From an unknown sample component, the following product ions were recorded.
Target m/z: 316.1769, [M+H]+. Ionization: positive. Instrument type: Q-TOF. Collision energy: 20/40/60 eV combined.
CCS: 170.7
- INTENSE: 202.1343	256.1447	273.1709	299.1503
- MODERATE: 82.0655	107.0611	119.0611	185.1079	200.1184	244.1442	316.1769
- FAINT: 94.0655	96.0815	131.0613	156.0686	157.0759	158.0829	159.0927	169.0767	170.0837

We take [M+H]+, so the intact neutral weighs 316.1769 - 1.0073 = 315.1696 Da.
Exam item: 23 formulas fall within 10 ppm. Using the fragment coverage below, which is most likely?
C16H21N5O2 +0.3 ppm, 100%
C11H21F4N5O +4.4 ppm, 75%
C9H26N5O5P +7.8 ppm, 77%
Top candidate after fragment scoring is C16H21N5O2 at +0.3 ppm with RDBE 9.
Which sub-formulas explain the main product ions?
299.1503 C16H19N4O2+, loss of ammonia (H3N)
273.1709 C15H21N4O+, loss of isocyanic acid (CHNO)
256.1447 C15H18N3O+, loss of CH4N2O
202.1343 C12H16N3+, loss of C4H6N2O2
200.1184 C12H14N3+, loss of C4H8N2O2
185.1079 C12H13N2+, loss of C4H9N3O2
119.0611 C7H7N2+, loss of C9H15N3O2
107.0611 C6H7N2+, loss of C10H15N3O2
82.0655 C5H8N+, loss of C11H14N4O2
Compound: NC(=O)NCCC(=O)N1CCC(c2nc3ccccc3[nH]2)CC1; Formula: C16H21N5O2
Caveat: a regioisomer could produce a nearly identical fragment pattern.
